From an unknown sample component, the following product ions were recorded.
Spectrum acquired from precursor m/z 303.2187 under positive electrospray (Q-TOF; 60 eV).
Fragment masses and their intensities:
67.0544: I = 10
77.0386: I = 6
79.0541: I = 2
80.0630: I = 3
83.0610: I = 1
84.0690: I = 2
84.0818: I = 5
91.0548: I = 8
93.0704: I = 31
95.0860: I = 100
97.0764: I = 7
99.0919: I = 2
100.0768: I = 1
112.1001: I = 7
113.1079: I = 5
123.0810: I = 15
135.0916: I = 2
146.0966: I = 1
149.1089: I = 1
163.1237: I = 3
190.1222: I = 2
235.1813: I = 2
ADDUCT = [M+H]+
FORMULA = C17H26N4O
SMILES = CCN1CCN(C(=O)C2=CCCCCC2)CC1c1ncc[nH]1
